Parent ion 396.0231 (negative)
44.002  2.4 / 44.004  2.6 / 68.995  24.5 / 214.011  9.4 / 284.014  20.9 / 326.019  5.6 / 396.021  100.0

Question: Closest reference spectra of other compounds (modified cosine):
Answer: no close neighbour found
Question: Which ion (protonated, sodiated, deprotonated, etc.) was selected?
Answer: [M-H]-
Question: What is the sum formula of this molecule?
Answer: C16H10ClF6NO2
Question: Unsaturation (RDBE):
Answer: 9
Question: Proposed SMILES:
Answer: O=C(Nc1ccc(C(O)(C(F)(F)F)C(F)(F)F)cc1)c1ccccc1Cl
Question: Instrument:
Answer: Orbitrap ID-X
Question: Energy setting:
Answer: stepped or merged NCE 20/45/60
